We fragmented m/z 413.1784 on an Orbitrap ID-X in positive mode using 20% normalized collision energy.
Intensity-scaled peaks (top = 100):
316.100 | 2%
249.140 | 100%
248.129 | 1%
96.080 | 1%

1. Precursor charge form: [M+H]+
2. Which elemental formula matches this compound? C22H22F2N4O2
3. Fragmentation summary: 249.140 C14H18FN2O+
4. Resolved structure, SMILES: O=C(CN1CCCCC1c1nc(-c2ccc(F)cc2)no1)NCc1ccc(F)cc1
5. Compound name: 2-{2-[3-(4-FLUOROPHENYL)-1,2,4-OXADIAZOL-5-YL]PIPERIDIN-1-YL}-N-[(4-FLUOROPHENYL)METHYL]ACETAMIDE
